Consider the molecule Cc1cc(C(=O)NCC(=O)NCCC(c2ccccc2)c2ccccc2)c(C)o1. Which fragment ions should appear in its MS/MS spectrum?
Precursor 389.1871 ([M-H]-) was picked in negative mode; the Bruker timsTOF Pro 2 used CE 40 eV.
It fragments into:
strong (>30%): 95.0504 [C6H7O-] 293.1314 [C18H17N2O2-] 374.1643 [C23H22N2O3-]
medium (5-30%): 93.0346 [C6H5O-] 99.0190 [C3H3N2O2-] 108.0434 122.0235 [C6H4NO2-] 137.0475 [C7H7NO2-] 152.0722 [C8H10NO2-] 167.0861 [C13H11-] 178.0515 [C9H8NO3-] 195.0772 [C9H11N2O3-] 265.1348 [C17H17N2O-] 267.1519 [C17H19N2O-]
weak (<5%): 78.0345 [C5H4N-] 84.0081 [C3H2NO2-] 94.0289 [C5H4NO-] 150.0573 [C8H8NO2-] 205.0559 294.1451
